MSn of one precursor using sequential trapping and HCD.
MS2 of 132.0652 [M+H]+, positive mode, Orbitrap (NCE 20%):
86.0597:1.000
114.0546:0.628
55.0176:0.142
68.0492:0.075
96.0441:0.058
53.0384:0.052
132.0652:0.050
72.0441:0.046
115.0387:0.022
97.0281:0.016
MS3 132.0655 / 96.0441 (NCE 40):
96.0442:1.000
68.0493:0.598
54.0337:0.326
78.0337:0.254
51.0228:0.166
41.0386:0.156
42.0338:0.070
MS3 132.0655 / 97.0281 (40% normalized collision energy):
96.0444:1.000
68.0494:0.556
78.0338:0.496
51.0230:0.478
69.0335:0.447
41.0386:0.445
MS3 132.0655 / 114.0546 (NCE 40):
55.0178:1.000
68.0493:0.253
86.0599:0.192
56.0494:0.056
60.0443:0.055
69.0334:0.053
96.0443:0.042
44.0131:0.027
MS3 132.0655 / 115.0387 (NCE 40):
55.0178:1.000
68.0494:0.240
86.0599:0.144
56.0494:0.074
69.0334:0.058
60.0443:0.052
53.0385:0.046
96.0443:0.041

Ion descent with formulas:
C5H10NO3+, minus H4O2 gives C5H6NO+
C5H10NO3+, minus H5NO gives C5H5O2+
C5H10NO3+, minus H2O gives C5H8NO2+
C5H10NO3+, minus H3N gives C5H7O3+
1. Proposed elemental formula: C5H9NO3
2. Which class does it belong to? Organic acids and derivatives > Carboxylic acids and derivatives > Amino acids, peptides, and analogues
3. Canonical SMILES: NCC(=O)CCC(=O)O
4. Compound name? 5-Aminolevulinic acid
5. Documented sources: Phaseolus vulgaris, Homo sapiens, Escherichia coli
